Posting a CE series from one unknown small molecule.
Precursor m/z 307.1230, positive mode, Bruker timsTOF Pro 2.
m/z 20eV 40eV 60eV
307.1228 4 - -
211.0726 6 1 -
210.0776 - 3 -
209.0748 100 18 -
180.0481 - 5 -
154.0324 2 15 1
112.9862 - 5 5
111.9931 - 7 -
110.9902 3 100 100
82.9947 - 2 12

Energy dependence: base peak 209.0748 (C10H13N2OS+) at low CE -> 110.9902 (C5H3OS+) at high CE.
1. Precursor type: [M+H]+
2. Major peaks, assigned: 209.0748 C10H13N2OS+; 154.0324 C7H8NOS+; 110.9902 C5H3OS+; 82.9947 C4H3S+
3. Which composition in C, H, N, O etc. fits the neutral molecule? C14H18N4O2S
4. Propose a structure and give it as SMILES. CCc1nnc(CN2CCN(C(=O)c3ccsc3)CC2)o1
